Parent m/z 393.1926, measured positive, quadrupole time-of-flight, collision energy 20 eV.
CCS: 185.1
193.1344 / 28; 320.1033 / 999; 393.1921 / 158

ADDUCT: [M+H]+
CANDIDATE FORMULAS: C16H29ClF4N2O2 (-0.1 ppm), C22H24N4O3 (+1.2 ppm), C19H30F2O4S (+5.2 ppm), C16H32ClF3N2OS (-5.8 ppm), C19H26ClFN6 (-9.8 ppm); 92 CHNOPSFCl formulas within 10 ppm
FORMULA: C22H24N4O3
FRAGMENTS: 320.1033 C18H14N3O3+
GROUPS: amide, benzene ring
SMILES: CCN(CC)C(=O)c1ccc(NC(=O)Cc2nn(C)c(=O)c3ccccc23)cc1
